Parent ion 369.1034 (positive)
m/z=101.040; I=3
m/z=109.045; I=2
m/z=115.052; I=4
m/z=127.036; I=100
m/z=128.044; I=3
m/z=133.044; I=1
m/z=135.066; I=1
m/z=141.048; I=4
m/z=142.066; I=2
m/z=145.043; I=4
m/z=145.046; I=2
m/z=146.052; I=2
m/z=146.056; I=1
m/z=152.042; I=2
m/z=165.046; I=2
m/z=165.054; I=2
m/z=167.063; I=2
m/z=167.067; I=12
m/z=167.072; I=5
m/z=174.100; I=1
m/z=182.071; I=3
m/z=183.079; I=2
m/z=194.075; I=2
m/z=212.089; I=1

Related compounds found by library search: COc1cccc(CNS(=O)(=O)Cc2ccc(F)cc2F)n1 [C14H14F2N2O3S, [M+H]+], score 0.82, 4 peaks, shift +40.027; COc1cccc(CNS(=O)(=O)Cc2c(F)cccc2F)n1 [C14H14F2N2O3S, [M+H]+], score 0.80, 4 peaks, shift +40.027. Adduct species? [M+Na]+. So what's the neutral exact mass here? 346.1129. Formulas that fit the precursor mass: C19H20FO3P (+2.2 ppm), C12H24ClFN2O4S (+3.6 ppm), C18H16F2N2O3 (+3.7 ppm), C21H15FN2O2 (+7.0 ppm); 89 CHNOPSFCl formulas within 10 ppm. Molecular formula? C18H16F2N2O3. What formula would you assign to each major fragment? 167.067 C10H9F2+, 127.036 C7H5F2+. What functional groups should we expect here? alcohol, tertiary amine, benzene ring, pyrrolidine, furan, aryl fluoride. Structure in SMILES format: OC1CC(c2cc(F)ccc2F)N(Cc2cc(-c3ccco3)on2)C1. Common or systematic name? 5-(2,5-difluorophenyl)-1-{[5-(furan-2-yl)-1,2-oxazol-3-yl]methyl}pyrrolidin-3-ol. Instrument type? Bruker timsTOF Pro 2. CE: 60 eV. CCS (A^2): 183.9.
